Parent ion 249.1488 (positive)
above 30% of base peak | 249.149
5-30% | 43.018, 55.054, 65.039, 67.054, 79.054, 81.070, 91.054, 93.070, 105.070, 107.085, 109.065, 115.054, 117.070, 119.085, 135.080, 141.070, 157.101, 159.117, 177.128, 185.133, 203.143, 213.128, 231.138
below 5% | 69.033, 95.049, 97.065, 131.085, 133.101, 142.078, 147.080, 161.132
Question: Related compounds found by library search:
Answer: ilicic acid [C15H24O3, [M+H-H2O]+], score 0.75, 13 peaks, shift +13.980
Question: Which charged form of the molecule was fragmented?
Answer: [M+H]+
Question: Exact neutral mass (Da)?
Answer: 248.1412
Question: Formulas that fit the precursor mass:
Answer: C15H20O3 (+1.1 ppm), C8H20N6OS (-1.6 ppm), C13H22F2S (+2.0 ppm), C10H21ClN4O (+4.6 ppm); 5 CHNOPSFCl formulas within 5 ppm
Question: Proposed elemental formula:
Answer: C15H20O3
Question: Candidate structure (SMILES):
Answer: C=C(C(=O)O)C1CCC(C)C2CC(=O)C(C)=C2C1
Question: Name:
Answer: Rupestonic acid
Question: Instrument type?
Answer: Orbitrap ID-X, MSn scans merged into one pseudo-MS2
Question: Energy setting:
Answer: stepped or merged NCE 20/30/40/60
